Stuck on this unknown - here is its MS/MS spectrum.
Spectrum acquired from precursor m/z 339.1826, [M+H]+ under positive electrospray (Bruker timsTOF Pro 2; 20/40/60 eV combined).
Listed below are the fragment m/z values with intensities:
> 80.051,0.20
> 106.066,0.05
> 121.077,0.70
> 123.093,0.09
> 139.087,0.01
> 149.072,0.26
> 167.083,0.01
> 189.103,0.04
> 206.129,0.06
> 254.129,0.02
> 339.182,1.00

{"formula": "C19H22N4O2", "smiles": "O=C1C(N(C)C(=O)c2nc(C)c(C)nc2C)CCN1c1ccccc1"}
